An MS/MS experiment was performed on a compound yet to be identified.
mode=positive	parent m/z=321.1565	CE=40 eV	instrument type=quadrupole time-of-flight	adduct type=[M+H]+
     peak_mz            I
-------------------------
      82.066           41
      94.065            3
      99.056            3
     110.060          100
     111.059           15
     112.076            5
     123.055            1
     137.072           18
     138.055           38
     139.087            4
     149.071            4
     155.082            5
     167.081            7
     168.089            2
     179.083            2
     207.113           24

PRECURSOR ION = C15H21N4O4+
FRAGMENTS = 207.113 C11H15N2O2+, 138.055 C7H8NO2+, 137.072 C7H9N2O+, 110.060 C6H8NO+, 82.066 C5H8N+
FORMULA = C15H20N4O4
RDBE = 8
GROUPS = amide, pyrazole
SMILES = CCc1nc(C)c(C(=O)NC2COCC2Oc2cnn(C)c2)o1
